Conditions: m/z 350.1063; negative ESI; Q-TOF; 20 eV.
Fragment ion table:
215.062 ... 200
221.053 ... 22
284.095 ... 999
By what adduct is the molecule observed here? [M+HCOO]-. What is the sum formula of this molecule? C14H13F2N5O. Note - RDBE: 10. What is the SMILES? N#Cc1cc(F)c(N2CCC(O)(Cn3ccnn3)C2)c(F)c1.
